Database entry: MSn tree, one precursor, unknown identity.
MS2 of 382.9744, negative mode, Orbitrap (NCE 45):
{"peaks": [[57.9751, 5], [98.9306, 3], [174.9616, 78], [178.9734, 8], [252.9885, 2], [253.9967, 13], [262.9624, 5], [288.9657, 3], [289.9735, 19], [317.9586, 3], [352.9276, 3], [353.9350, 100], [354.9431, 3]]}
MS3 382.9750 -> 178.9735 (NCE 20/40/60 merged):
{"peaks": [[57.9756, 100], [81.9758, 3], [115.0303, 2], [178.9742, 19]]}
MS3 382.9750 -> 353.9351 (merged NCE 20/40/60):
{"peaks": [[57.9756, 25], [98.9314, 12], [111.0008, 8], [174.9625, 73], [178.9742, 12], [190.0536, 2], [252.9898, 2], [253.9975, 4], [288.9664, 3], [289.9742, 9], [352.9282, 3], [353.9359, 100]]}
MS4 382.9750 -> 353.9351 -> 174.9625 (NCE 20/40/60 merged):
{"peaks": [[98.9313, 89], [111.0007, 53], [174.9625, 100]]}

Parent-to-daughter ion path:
C15H12ClN2O2S3- -(C2H5)-> C13H7ClN2O2S3- -(C7H3N2S2)-> C6H4ClO2S-
1. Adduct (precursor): [M-H]-
2. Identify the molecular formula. C15H13ClN2O2S3
3. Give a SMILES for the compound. CCSc1nc2ccc(NS(=O)(=O)c3ccccc3Cl)cc2s1
4. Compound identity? 2-CHLORO-N-[2-(ETHYLSULFANYL)-1,3-BENZOTHIAZOL-6-YL]BENZENE-1-SULFONAMIDE
